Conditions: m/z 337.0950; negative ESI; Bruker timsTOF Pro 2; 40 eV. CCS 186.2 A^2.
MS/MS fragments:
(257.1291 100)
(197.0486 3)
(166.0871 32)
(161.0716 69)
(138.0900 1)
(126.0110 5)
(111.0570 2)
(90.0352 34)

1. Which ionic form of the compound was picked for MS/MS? [M-H]-
2. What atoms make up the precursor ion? C16H18ClN2O4-
3. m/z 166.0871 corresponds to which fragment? C9H12NO2-
4. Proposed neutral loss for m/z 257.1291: CHClO2
5. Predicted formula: C16H19ClN2O4
6. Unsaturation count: 8
7. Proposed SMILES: CC(NC(=O)C1CCCC1)C(=O)Nc1ccc(Cl)c(C(=O)O)c1
